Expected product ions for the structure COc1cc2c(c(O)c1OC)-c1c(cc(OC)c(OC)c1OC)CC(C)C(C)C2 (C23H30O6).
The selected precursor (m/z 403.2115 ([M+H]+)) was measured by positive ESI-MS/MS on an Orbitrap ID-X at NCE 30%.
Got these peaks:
Major: 179.0855	301.1082 [C17H17O5+]	302.1156 [C17H18O5+]	340.1676 [C21H24O4+]
Moderate: 388.1891 [C22H28O6+]
